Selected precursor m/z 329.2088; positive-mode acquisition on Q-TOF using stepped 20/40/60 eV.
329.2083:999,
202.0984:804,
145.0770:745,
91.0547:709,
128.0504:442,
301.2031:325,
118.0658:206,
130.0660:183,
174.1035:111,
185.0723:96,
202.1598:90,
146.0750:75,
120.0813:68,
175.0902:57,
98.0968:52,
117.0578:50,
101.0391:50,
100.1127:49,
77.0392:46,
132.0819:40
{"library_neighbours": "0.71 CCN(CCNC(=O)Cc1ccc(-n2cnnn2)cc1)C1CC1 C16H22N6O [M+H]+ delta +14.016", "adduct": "[M+H]+", "neutral_mass": "328.2012", "formula": "C17H24N6O", "precursor_ion": "C17H25N6O+", "fragments": "145.0770 C9H9N2+; 128.0504 C9H6N+; 91.0547 C7H7+", "diagnostic_ions": "91.0547 = benzyl/tropylium", "smiles": "CC1CCN(Cc2ccc(CNC(=O)Cn3cnnn3)cc2)CC1"}
